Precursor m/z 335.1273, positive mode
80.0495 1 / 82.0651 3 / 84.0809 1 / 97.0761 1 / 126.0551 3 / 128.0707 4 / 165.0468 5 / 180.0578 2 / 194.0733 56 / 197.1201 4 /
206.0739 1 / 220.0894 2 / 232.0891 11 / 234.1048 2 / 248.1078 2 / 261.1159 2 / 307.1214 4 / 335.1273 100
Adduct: [M+H]+
Candidate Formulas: C9H19ClN10S (-0.9 ppm), C16H19ClN4O2 (+1.1 ppm), C16H18F4O3 (+2.4 ppm), C15H24Cl2N2O2 (-4.4 ppm), C14H23FN2O2S2 (+4.6 ppm); 37 CHNOPSFCl formulas within 5 ppm
Formula: C16H19ClN4O2
Rdbe: 9
Smiles: O=C(O)Cn1cc(CCN2CCCC2c2cccc(Cl)c2)nn1
Instrument: Orbitrap ID-X
Collision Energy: NCE 20
